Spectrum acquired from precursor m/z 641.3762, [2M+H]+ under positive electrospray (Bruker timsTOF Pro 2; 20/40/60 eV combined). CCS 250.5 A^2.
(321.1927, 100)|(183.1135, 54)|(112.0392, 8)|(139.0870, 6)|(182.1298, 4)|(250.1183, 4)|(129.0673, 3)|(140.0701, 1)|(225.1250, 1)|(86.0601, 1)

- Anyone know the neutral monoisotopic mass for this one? 320.1848
- Which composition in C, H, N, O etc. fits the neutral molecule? C16H24N4O3
- Structure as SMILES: N1(C(=O)CC(=O)NCC2CC2)CCOCC1c1c(C)n[nH]c1C
